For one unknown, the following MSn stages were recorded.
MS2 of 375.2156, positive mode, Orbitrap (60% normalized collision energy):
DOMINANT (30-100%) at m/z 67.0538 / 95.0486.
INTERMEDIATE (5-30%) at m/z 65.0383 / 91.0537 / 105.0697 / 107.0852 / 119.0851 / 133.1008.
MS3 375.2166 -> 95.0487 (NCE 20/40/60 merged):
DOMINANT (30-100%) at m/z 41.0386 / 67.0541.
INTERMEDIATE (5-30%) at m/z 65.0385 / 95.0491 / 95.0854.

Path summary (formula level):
C22H31O5+ -(C16H24O4)-> C6H7O+
Which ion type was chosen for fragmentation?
[M+H-2H2O]+
Determine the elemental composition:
C22H34O7
What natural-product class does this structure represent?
Terpenoids > Diterpenoids
What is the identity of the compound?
Isoforskolin
2D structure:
C=CC1(C)CC(=O)C2(O)C(C)(O1)C(O)C(OC(C)=O)C1C(C)(C)CCC(O)C12C
